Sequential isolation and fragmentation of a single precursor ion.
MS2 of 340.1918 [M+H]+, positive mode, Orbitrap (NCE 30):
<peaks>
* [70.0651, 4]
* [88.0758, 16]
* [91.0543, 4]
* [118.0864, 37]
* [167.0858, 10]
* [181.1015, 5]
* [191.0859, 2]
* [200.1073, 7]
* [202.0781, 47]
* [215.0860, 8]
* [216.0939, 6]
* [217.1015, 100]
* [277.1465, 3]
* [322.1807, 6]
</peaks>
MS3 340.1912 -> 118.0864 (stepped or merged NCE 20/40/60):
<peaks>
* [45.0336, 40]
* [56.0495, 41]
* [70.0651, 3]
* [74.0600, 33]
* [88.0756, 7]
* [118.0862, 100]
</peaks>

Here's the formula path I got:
C21H26NO3+ -(C16H14O)-> C5H12NO2+
- Best-fit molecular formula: C21H25NO3
- Propose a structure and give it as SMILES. OCCN(CC#CCC(O)(c1ccccc1)c1ccccc1)CCO
